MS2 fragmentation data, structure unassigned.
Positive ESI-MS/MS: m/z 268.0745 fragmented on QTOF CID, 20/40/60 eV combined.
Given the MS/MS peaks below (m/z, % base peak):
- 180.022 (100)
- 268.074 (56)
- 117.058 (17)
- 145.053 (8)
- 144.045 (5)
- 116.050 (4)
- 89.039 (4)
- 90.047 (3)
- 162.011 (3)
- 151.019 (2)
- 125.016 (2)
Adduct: [M+H]+
Neutral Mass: 267.0662
Fragments: 180.022 C9H7ClNO+; 145.053 C9H7NO+; 144.045 C9H6NO+; 117.058 C8H7N+; 116.050 C8H6N+
Formula: C13H14ClNO3
Rdbe: 7
Groups: alcohol; methoxy; benzene ring; pyridine; aryl chloride
Name: (2S)-1-[(6-chloroquinolin-3-yl)oxy]-3-methoxypropan-2-ol
Smiles: c1(OCC(O)COC)cnc2ccc(Cl)cc2c1
